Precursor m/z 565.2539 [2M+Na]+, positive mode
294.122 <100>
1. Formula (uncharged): C15H17N3O2
2. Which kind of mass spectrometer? Bruker timsTOF Pro 2
3. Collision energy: 20/40/60 eV combined
4. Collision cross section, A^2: 236.2
